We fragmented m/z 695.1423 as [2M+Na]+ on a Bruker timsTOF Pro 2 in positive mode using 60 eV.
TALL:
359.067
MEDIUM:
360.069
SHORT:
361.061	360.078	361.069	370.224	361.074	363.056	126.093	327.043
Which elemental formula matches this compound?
C13H15F3N2O3S
Top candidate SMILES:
CC(CN1CCCC1=O)NS(=O)(=O)c1cc(F)c(F)cc1F
